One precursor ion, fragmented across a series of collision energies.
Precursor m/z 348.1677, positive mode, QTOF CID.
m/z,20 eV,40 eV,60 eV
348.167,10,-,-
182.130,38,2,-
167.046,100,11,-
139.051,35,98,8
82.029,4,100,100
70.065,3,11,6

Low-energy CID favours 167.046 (C7H7N2O3+), whereas high-energy CID favours 82.029 (C4H4NO+).
- Adduct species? [M+H]+
- Peak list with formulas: 182.130 C9H16N3O+; 167.046 C7H7N2O3+; 139.051 C6H7N2O2+; 82.029 C4H4NO+; 70.065 C4H8N+
- Composition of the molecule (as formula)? C16H21N5O4
- Structure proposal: CC(C)c1nc(C2CCCN2C(=O)Cn2ccc(=O)n(C)c2=O)no1
